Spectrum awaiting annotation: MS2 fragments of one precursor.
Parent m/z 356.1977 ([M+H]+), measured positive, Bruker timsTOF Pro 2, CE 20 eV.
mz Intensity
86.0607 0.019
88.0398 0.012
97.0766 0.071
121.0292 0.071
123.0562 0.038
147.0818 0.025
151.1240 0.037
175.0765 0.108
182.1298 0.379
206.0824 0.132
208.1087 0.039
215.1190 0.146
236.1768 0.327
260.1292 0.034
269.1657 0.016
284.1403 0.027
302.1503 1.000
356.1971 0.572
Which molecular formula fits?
C20H25N3O3
Enter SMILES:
CCn1cc(C2CN(C(=O)c3ccccc3OCC3CC3)CCO2)cn1
